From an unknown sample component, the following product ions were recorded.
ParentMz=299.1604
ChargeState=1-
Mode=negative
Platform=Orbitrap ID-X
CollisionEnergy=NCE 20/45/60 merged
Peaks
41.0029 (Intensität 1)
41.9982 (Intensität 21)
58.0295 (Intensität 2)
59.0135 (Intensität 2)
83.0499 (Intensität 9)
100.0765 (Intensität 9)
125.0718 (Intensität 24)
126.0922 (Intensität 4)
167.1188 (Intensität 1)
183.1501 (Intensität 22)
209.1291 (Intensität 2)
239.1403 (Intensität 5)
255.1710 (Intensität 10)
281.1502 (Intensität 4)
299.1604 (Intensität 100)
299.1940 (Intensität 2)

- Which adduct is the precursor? [M-H]-
- Exact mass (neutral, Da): 300.1685
- Deduce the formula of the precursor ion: C14H23N2O5-
- Give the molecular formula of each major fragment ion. 183.1501 C10H19N2O-; 125.0718 C6H9N2O-; 41.9982 CNO-
- Interpret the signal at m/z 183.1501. C10H19N2O-
- Loss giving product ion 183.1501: C4H4O4
- Which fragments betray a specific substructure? 41.9982 = cyanate
- Formula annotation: C14H24N2O5
- Calc. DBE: 4
- Structural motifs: carboxylic acid, amide, carbamate, piperidine
- Compound: 5-{[1-(ethoxycarbonyl)piperidin-4-yl]amino}-3-methyl-5-oxopentanoic acid
- Propose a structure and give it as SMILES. CCOC(=O)N1CCC(NC(=O)CC(C)CC(=O)O)CC1
